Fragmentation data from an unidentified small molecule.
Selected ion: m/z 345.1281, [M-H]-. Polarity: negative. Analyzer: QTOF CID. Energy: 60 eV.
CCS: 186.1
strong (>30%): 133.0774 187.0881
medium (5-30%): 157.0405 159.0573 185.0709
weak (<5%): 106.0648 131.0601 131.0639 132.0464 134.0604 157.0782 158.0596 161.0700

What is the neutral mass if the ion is [M-H]-? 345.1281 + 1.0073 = 346.1354 Da.
Taking C18H22N2O3S from the 76 candidates at 10 ppm (+0.8 ppm error, RDBE 9).
Assign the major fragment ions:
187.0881 C11H11N2O-, loss of C7H10O2S
185.0709 C11H9N2O-, loss of C7H12O2S
159.0573 C9H7N2O-, loss of C9H14O2S
157.0405 C9H5N2O-, loss of C9H16O2S
133.0774 C8H9N2-, loss of C10H12O3S
Structure: C(=O)(Nc1ccc(C)c(N2CCCS2(=O)=O)c1)C1CC2C=CC1C2 (C18H22N2O3S).
Caveat: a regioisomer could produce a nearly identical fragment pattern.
